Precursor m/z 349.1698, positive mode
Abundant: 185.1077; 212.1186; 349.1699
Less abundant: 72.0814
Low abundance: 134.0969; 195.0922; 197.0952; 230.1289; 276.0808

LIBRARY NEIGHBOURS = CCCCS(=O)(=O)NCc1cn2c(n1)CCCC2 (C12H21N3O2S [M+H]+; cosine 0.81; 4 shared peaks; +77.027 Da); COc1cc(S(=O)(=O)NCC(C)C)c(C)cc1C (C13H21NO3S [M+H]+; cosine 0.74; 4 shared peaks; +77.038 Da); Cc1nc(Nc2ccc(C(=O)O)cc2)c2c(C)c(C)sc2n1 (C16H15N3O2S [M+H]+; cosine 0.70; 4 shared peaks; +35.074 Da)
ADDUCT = [M+H]+
CANDIDATE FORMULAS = C17H24N4O2S (+1.5 ppm), C11H27Cl2FN6O (+5.1 ppm), C17H21FN4O3 (+7.9 ppm); 57 CHNOPSFCl formulas within 10 ppm
FORMULA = C17H24N4O2S
PRECURSOR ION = C17H25N4O2S+
FRAGMENTS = 276.0808 C13H14N3O2S+; 212.1186 C13H14N3+; 72.0814 C4H10N+
SMILES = CCN(CC)S(=O)(=O)c1cc(C)c(C)c(NCc2ncccn2)c1
INSTRUMENT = Bruker timsTOF Pro 2
COLLISION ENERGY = 20 eV
CCS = 184.3
